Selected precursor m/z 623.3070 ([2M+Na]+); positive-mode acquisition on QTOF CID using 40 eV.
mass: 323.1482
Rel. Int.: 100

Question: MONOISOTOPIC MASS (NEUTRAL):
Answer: 300.1586
Question: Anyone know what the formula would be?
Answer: C16H20N4O2
Question: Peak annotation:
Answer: 323.1482 C16H20N4NaO2+
